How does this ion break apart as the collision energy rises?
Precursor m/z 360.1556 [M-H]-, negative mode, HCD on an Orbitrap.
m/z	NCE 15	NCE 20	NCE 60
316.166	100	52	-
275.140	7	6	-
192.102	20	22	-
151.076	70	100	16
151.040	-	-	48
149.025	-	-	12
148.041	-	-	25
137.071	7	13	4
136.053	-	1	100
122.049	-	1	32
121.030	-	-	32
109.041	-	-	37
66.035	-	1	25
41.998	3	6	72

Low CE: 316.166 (C17H22N3O3-) most intense. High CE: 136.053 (C8H8O2-) most intense.
fragments	316.166 C17H22N3O3-; 192.102 C11H14NO2-; 151.076 C9H11O2-; 151.040 C8H7O3-; 149.025 C8H5O3-; 148.041 C8H6NO2-; 137.071 C7H9N2O-; 136.053 C8H8O2-
formula	C18H23N3O5
smiles	COc1cc(OC)cc(C(C(=O)O)N2CCCC(c3nc(C)no3)C2)c1
